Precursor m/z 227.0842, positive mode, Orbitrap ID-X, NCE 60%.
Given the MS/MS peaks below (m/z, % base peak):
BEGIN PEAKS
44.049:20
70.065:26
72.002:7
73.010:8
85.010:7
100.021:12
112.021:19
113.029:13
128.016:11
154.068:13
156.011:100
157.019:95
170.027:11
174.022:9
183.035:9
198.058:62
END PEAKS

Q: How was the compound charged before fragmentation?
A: [M+H]+
Q: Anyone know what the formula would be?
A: C10H14N2O2S
Q: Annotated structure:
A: Cc1nc(C2CCCNC2)sc1C(=O)O
